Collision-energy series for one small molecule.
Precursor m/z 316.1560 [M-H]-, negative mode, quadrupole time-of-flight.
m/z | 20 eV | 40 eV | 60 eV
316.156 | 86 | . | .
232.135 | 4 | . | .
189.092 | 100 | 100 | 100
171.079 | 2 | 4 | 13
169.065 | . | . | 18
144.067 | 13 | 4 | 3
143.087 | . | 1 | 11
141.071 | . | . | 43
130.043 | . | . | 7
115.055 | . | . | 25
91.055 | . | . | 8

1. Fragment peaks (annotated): 189.092 C12H13O2-; 169.065 C12H9O-; 144.067 C6H10NO3-; 143.087 C11H11-; 141.071 C11H9-; 115.055 C9H7-
2. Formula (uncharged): C18H23NO4
3. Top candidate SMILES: O=C(O)CC1CN(C(=O)CC2CCc3ccccc3C2)CCO1
